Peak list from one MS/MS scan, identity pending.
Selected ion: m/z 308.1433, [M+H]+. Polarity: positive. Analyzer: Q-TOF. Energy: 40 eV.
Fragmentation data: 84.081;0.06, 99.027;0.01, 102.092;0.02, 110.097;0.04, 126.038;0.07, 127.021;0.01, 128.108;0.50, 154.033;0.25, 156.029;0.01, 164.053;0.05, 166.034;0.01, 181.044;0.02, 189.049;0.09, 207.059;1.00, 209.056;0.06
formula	C15H21N3O2S
smiles	Cc1sc2nc(C(C)N3CCCC(O)C3)[nH]c(=O)c2c1C
